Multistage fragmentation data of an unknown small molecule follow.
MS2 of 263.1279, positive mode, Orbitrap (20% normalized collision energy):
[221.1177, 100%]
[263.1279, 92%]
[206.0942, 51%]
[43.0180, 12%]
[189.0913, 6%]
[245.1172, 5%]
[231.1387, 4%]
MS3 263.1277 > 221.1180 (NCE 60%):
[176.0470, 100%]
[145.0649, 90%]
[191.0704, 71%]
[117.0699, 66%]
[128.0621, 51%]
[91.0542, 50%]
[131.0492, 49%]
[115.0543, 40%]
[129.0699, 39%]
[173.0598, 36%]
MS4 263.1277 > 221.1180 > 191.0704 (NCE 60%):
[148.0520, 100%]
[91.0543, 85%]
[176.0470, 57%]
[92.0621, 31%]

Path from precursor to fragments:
C15H19O4+ -(C2H2O)-> C13H17O3+ -(C2H6)-> C11H11O3+
adduct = [M+H]+
formula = C15H18O4
np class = Terpenoids > Sesquiterpenoids
name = 1-Dehydroperuvinine
smiles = C=C1C(=O)OC2CC(C)C3=CC(=O)C(O)C3(C)CC12
